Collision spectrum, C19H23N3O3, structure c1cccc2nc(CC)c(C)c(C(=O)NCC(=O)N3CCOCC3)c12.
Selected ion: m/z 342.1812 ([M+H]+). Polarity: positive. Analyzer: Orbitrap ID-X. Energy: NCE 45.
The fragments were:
m/z,Abundance
170.096,0.048
171.104,0.083
198.091,0.623
227.118,1.000
